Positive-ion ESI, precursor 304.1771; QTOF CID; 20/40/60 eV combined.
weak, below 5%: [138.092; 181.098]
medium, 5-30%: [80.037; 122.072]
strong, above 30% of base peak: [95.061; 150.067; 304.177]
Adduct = [M+H]+
Neutral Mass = 303.1695
Precursor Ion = C15H22N5O2+
Fragments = 150.067 C7H8N3O+; 122.072 C6H8N3+; 95.061 C5H7N2+; 80.037 C4H4N2+
Formula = C15H21N5O2
Rdbe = 8
Groups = amide; lactam; aniline nitrogen; pyrrolidine
Smiles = CN(C)c1cnc(C(=O)N2CCC(N3CCCC3=O)C2)cn1
